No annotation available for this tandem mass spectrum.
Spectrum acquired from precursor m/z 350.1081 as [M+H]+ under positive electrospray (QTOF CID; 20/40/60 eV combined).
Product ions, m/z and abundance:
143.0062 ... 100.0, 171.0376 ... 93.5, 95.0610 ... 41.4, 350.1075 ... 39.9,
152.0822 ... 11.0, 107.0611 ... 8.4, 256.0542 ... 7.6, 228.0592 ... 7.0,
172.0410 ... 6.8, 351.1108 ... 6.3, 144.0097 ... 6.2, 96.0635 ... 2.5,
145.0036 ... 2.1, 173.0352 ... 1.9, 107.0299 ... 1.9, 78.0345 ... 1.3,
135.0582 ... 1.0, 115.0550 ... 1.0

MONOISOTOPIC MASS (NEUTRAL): 349.0993. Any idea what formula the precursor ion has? C17H18ClFN3O2+. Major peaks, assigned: 256.0542 C12H12ClFNO2+; 228.0592 C11H12ClFNO+; 171.0376 C9H9ClF+; 152.0822 C7H10N3O+. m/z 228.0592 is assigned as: C11H12ClFNO+. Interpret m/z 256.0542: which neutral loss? C5H6N2. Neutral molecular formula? C17H17ClFN3O2. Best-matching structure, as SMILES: CC(C)(C(=O)NCC(=O)Nc1cccnc1)c1ccc(Cl)cc1F. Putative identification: 2-(4-chloro-2-fluorophenyl)-2-methyl-N-{[(pyridin-3-yl)carbamoyl]methyl}propanamide.
